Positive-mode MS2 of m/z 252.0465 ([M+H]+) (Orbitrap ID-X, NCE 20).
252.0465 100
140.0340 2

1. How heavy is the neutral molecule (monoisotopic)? 251.0394
2. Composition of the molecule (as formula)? C12H7F2NO3
3. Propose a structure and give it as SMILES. O=C(O)c1ccnc(Oc2ccc(F)cc2F)c1
